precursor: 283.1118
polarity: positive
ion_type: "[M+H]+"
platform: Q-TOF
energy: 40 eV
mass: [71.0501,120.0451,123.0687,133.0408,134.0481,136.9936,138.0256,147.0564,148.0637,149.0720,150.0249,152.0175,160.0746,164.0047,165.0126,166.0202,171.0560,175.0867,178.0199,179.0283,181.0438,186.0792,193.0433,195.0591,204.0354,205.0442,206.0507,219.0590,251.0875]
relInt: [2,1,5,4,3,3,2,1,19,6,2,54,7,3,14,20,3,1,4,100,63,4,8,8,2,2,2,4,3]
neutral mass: 282.1038
candidate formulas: C8H13F3N6O2 (-2.4 ppm), C13H18N2O3S (+2.5 ppm), C16H14F4 (+4.8 ppm); 30 CHNOPSFCl formulas within 10 ppm
formula: C13H18N2O3S
rdbe: 6
smiles: COCC(CSc1nc2ccc(OC)cc2[nH]1)OC
